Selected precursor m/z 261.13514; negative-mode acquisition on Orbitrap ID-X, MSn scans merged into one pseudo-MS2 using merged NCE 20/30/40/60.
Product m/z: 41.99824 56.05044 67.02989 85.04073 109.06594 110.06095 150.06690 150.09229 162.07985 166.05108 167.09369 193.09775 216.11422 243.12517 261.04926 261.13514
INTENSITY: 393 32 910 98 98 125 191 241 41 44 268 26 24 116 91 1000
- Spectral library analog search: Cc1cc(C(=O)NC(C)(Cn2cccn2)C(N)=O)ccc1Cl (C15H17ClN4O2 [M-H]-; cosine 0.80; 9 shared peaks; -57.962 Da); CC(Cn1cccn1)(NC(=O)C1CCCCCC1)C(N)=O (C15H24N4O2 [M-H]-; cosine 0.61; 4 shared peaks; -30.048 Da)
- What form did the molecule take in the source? [M-H]-
- Chemical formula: C13H18N4O2
- Formula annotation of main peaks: 167.09369 C7H11N4O-, 67.02989 C3H3N2-, 41.99824 CNO-
- Translate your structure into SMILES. CC(Cn1cccn1)(NC(=O)C1CC=CC1)C(N)=O
